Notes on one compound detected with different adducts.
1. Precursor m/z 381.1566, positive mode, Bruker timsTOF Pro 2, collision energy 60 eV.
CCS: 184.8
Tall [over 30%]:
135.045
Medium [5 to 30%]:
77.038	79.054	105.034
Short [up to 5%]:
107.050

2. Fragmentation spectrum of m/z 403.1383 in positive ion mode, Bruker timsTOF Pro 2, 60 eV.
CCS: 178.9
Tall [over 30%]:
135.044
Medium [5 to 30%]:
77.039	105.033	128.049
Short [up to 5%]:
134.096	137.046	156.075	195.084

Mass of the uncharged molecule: 380.1493 from 381.1566 as [M+H]+, 380.1491 from 403.1383 as [M+Na]+.
{"formula": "C20H20N4O4", "fragments": "from the [M+H]+ precursor, 135.045 C8H7O2+, 105.034 C7H5O+, 79.054 C6H7+, 77.038 C6H5+", "smiles": "CCN(Cc1ccc2c(c1)OCO2)C(=O)CCc1nc(-c2ccccn2)no1"}
